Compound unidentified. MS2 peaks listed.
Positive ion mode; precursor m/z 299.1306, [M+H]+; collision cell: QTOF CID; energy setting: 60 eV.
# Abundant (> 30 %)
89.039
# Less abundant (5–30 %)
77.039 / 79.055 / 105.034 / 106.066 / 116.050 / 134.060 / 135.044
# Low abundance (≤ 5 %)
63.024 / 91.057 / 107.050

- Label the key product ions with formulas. 134.060 C8H8NO+; 105.034 C7H5O+; 89.039 C7H5+; 79.055 C6H7+; 77.039 C6H5+
- Write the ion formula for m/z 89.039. C7H5+
- Substructure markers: 105.034 = benzoyl; 77.039 = phenyl
- Formula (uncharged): C16H15FN4O
- What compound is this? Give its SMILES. Cn1c(NC(=O)c2ccc(CN)cc2)nc2cc(F)ccc21
